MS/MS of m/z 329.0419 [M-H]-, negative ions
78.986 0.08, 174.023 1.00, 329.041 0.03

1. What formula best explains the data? C13H12F2N2O4S
2. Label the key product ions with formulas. 174.023 C6H8NO3S-; 78.986 CH3O2S-
3. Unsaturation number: 8
4. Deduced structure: Cc1cc(CS(=O)(=O)CC(=O)Nc2ccc(F)cc2F)on1
5. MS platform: Bruker timsTOF Pro 2
6. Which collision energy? 20 eV
7. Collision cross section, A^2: 168.8
